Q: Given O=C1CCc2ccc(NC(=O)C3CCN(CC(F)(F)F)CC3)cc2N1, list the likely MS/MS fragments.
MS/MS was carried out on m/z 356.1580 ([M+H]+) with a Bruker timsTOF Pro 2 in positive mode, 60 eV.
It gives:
# | m/z | intensidade
1 | 93.058 | 31
2 | 106.066 | 30
3 | 107.073 | 33
4 | 110.022 | 100
5 | 112.037 | 37
6 | 138.053 | 61
7 | 166.084 | 86
8 | 176.068 | 60
